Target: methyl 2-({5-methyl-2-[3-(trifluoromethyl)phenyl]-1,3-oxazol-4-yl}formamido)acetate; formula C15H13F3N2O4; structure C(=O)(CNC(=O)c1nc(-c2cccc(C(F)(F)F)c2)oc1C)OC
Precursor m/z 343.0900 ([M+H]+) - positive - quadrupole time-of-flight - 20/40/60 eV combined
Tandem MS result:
SMALL: 134.041 / 226.048 [C11H7F3NO+] / 272.054 / 325.081 [C15H12F3N2O3+] | MEDIUM: 157.027 / 212.032 [C10H5F3NO+] / 297.085 [C14H12F3N2O2+] / 311.065 [C14H10F3N2O3+] / 343.091 [C15H14F3N2O4+] | LARGE: 184.038 [C9H5F3N+] / 254.043 [C12H7F3NO2+] / 283.070 [C13H10F3N2O2+]
Ion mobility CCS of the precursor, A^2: 178.3
